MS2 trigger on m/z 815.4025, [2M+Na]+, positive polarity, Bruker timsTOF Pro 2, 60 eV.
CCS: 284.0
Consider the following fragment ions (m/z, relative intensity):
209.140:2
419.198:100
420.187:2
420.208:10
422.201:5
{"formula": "C20H32N2O4S", "precursor_ion": "C40H64N4NaO8S2+"}
